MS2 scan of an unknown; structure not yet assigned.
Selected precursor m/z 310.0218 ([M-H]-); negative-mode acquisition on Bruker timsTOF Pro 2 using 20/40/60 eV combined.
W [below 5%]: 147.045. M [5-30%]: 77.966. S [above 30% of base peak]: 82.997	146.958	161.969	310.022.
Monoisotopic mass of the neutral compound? 311.0286. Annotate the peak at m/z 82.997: C4H3S-. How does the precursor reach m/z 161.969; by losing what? C9H8O2. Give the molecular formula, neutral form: C13H13NO4S2. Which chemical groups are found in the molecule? carboxylic acid; sulfonamide; benzene ring; thiophene. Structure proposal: O=C(O)C(Cc1ccccc1)NS(=O)(=O)c1cccs1.
